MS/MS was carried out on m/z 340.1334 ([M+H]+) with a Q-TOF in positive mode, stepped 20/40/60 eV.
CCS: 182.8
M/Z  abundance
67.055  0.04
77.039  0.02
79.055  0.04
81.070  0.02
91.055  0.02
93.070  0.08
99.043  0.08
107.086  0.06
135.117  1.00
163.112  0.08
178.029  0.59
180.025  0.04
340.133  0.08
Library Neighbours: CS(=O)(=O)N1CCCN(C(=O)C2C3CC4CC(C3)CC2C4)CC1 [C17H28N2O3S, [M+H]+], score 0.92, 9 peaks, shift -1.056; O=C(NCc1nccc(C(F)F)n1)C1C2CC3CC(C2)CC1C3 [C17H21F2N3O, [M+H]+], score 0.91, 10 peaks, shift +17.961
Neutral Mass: 339.1253
Formula: C15H21N3O4S
Fragments: 163.112 C11H15O+; 135.117 C10H15+; 107.086 C8H11+; 93.070 C7H9+; 79.055 C6H7+
Name: N-[3-(methanesulfonylmethyl)-1,2,4-oxadiazol-5-yl]adamantane-2-carboxamide
Smiles: C1C2CC3CC1C(C(=O)Nc1nc(CS(C)(=O)=O)no1)C(C3)C2
